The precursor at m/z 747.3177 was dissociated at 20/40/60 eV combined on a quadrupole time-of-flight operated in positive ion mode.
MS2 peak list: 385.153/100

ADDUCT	[2M+Na]+
NEUTRAL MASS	362.1630
FORMULA	C22H22N2O3
PRECURSOR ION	C44H44N4NaO6+
FRAGMENTS	385.153 C22H22N2NaO3+
